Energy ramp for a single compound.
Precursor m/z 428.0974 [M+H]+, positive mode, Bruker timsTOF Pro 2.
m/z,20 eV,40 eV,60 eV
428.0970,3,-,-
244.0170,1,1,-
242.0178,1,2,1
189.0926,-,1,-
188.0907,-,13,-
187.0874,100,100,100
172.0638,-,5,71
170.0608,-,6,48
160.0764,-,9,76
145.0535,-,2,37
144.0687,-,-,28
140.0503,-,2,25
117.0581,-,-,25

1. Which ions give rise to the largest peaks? 187.0874 C11H11N2O+, 172.0638 C10H8N2O+, 170.0608 C11H8NO+, 160.0764 C10H10NO+, 144.0687 C9H8N2+, 140.0503 C10H6N+
2. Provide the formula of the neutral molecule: C21H22BrN3O2
3. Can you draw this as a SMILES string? COc1ccc(-c2n[nH]cc2CN2CCOC(c3ccccc3Br)C2)cc1
